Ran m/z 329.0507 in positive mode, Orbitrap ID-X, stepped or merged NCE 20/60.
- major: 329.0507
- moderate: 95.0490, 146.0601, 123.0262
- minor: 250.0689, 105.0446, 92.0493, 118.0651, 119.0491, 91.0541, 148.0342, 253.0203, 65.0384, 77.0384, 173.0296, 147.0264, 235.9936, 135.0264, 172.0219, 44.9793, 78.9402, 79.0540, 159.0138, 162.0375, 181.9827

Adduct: [M+H]+
Diagnostic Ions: 77.0384 = phenyl
Formula: C17H13ClN2OS
Groups: benzene ring; aryl chloride
Smiles: Cc1ccc(Sc2cnn(-c3ccccc3)c(=O)c2Cl)cc1
